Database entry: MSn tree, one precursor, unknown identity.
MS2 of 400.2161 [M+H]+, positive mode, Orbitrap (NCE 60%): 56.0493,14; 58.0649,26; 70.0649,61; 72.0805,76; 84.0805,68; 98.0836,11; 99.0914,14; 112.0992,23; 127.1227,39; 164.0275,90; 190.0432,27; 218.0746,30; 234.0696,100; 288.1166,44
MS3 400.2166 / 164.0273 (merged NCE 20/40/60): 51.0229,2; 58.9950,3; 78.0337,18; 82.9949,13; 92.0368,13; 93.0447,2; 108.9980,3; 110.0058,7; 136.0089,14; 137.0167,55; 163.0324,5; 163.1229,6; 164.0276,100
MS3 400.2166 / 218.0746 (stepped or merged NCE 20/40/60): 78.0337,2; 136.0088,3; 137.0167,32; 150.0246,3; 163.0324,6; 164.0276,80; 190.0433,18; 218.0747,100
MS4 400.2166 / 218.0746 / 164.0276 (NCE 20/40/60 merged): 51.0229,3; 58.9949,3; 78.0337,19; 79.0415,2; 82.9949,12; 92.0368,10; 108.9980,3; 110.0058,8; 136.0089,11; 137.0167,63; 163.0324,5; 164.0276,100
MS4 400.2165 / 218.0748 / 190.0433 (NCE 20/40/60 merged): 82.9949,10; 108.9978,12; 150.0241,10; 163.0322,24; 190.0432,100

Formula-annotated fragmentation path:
C21H30N5OS+, minus C14H24N2O gives C7H6N3S+
C21H30N5OS+, minus C10H18N2O gives C11H12N3S+, minus C4H6 gives C7H6N3S+
C21H30N5OS+, minus C10H18N2O gives C11H12N3S+, minus C2H4 gives C9H8N3S+
FORMULA: C21H29N5OS
SMILES: CCN1CCN(CC#CCOC2CCN(c3nc4cnccc4s3)CC2)CC1
NAME: 1-ethyl-4-{4-[(1-{[1,3]thiazolo[4,5-c]pyridin-2-yl}piperidin-4-yl)oxy]but-2-yn-1-yl}piperazine
